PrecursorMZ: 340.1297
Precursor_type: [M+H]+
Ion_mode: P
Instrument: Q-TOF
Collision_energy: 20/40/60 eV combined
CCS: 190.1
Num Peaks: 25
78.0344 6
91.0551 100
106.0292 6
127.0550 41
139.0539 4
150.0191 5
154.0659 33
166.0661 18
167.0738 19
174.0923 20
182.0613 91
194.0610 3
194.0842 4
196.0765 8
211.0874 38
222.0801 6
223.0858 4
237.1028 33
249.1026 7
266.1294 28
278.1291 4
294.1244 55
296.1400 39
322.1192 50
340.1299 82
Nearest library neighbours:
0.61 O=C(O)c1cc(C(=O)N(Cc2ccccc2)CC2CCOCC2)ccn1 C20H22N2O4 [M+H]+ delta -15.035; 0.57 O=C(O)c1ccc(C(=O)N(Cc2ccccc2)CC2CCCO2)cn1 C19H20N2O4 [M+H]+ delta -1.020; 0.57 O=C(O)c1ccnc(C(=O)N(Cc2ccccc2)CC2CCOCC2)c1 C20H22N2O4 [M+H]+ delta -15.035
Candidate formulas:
C18H17N3O4 (+1.5 ppm), C13H17F4N3O3 (+5.4 ppm), C12H26N3O2PS2 (+6.0 ppm), C18H20ClF2NO (+6.7 ppm); 61 CHNOPSFCl formulas within 10 ppm
Which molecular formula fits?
C18H17N3O4
Diagnostic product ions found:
91.0551 = benzyl/tropylium
Translate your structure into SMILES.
c1ccc(CN2CCC(NC(=O)c3ccc(C(=O)O)nc3)C2=O)cc1
